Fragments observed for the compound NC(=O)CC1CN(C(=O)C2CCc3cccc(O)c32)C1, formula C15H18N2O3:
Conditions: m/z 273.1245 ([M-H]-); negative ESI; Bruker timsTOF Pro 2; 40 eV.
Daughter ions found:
> 30 %: [130.0431, 131.0504, 133.0660, 159.0450]
5–30 %: [103.0557]
≤ 5 %: [82.0308, 157.0527, 176.0725]
Ion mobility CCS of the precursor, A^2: 163.1
